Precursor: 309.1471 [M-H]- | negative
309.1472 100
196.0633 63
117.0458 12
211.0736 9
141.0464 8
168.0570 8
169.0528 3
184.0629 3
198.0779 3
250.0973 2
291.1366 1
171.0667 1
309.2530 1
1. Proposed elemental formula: C16H18N6O
2. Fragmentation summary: 211.0736 C10H7N6-; 196.0633 C10H6N5-
3. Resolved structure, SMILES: CC1COC(CNc2ccc3nnc(-c4ccncc4)n3n2)C1
4. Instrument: Bruker timsTOF Pro 2
5. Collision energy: stepped 20/40/60 eV
6. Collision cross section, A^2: 175.9
